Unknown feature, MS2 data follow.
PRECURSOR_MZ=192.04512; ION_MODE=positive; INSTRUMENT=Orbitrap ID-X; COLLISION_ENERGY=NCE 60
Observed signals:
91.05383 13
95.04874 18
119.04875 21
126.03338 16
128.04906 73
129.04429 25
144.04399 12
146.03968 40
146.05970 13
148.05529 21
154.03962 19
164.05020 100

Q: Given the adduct [M+H]+, what is the neutral mass? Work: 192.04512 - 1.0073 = 191.0378 Da.
The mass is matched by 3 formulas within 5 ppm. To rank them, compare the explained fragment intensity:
C10H6FNO2 -2.2 ppm, 85%
C5H7ClFN5 +2.3 ppm, 37%
C13H5NO +3.8 ppm, 27%
Flag: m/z 164.05020 has no C5H7ClFN5-derived formula; C10H6FNO2 gives C9H7FNO+.
The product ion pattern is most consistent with C10H6FNO2 (mass error -2.2 ppm, RDBE 8).
The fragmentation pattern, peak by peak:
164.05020 C9H7FNO+, loss of carbon monoxide (CO)
148.05529 C9H7FN+, loss of carbon dioxide (CO2)
146.03968 C9H5FN+, loss of formic acid (or H2O + CO) (CH2O2)
128.04906 C9H6N+, loss of CHFO2
126.03338 C9H4N+, loss of CH3FO2
Possible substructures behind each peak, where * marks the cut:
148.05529 *c1cnc2c(F)cccc2c1
146.03968 *c1cnc2c(F)cccc2c1
128.04906 *c1cnc2c(*)cccc2c1
126.03338 *c1cnc2c(*)cccc2c1
So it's O=C(O)c1cnc2c(F)cccc2c1, which fits C10H6FNO2.
